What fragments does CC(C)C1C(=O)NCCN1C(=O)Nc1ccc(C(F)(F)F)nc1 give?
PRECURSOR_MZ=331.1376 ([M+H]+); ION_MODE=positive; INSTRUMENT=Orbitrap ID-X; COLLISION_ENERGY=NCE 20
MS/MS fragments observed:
FAINT [≤ 5 %]: 72.0807 [C4H10N+], 83.0490 [C5H7O+], 87.0552 [C3H7N2O+], 98.0964 [C6H12N+], 208.1121 | MODERATE [5–30 %]: 141.1022 [C7H13N2O+], 143.1179 [C7H15N2O+], 169.0972 [C8H13N2O2+], 232.0695 [C9H9F3N3O+], 303.1430 [C13H18F3N4O+], 331.1374 [C14H18F3N4O2+] | INTENSE [> 30 %]: 115.1229 [C6H15N2+], 189.0271 [C7H4F3N2O+]
